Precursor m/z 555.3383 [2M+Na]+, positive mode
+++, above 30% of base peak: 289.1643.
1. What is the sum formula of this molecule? C13H22N4O2
2. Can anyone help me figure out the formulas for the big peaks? 289.1643 C13H22N4NaO2+
3. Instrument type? Bruker timsTOF Pro 2
4. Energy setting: 60 eV
5. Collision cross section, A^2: 219.1
